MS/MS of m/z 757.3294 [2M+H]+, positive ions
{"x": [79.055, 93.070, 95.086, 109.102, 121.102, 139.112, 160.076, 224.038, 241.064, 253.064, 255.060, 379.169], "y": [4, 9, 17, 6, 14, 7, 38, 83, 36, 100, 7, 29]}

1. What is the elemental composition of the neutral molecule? C19H26N2O4S
2. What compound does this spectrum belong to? 1-[6-({1-methyl-8-oxa-2-azaspiro[4.5]decan-2-yl}sulfonyl)-2,3-dihydro-1H-indol-1-yl]ethan-1-one
3. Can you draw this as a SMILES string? CC(=O)N1CCc2ccc(S(=O)(=O)N3CCC4(CCOCC4)C3C)cc21
4. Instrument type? Bruker timsTOF Pro 2
5. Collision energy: 60 eV
6. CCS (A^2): 262.4
